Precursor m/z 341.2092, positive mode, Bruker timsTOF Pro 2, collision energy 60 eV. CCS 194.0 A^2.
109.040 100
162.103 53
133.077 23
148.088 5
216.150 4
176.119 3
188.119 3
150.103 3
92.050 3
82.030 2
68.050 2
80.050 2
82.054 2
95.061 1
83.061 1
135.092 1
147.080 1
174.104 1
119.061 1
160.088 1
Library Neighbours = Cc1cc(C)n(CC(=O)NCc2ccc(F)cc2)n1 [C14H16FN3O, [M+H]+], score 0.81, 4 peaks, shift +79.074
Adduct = [M+H]+
Formula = C18H24N6O
Fragments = 216.150 C13H18N3+, 162.103 C9H12N3+, 148.088 C8H10N3+, 133.077 C8H9N2+, 109.040 C5H5N2O+
Rdbe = 10
Smiles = Cc1cc(N2CCC(NC(=O)c3cnn(C)c3)CC2)nc(C2CC2)n1
